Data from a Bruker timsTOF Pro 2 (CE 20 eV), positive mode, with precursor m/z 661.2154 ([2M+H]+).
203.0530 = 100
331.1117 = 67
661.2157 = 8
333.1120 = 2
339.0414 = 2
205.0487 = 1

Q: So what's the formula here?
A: C17H18N2O3S
Q: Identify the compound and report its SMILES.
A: COc1ccc(-c2ccc(CNC(=O)C3CCC(=O)N3)s2)cc1
